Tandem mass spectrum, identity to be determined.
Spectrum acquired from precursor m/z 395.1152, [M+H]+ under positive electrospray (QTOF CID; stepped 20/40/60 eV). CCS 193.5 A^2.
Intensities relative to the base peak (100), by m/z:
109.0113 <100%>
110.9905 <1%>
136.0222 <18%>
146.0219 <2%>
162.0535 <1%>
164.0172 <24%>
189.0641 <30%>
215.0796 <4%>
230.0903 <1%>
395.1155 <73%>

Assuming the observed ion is [M+H]+, M is 395.1152 - 1.0073 = 394.1079 Da.
Elemental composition C18H17F3N4OS (+1.0 ppm, RDBE 11), picked from 180 formulas within 10 ppm.
Main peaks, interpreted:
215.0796 C10H10F3N2+, loss of C8H8N2OS
189.0641 C8H8F3N2+, loss of C10H10N2OS
164.0172 C8H6NOS+, loss of C10H12F3N3
Compound: N1(c2cc(C(F)(F)F)ccn2)CCN(Cc2coc(-c3cccs3)n2)CC1; Formula: C18H17F3N4OS
